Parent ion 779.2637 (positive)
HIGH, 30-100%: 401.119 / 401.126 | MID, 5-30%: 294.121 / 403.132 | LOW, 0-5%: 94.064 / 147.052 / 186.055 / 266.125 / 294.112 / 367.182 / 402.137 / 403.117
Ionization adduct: [2M+Na]+. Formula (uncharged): C17H22N4O4S. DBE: 9. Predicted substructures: amide; phenol; sulfonamide; benzene ring; pyrazole. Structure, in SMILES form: C1(C(=O)NCCc2cccc(O)c2)c2cnn(C)c2CCN1S(C)(=O)=O. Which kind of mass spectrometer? Bruker timsTOF Pro 2. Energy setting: 60 eV. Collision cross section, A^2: 267.8.
